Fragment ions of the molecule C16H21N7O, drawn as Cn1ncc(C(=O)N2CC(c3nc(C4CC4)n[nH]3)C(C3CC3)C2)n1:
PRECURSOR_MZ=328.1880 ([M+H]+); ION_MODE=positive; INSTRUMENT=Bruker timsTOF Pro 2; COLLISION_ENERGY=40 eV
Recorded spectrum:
110.0353 100 C4H4N3O+
190.1349 17 C11H16N3+
202.1346 10 C12H16N3+
83.0243 6
148.0876 5 C8H10N3+
174.1030 4 C10H12N3+
136.0875 4 C7H10N3+
189.1170 4
Ion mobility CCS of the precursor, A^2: 177.6
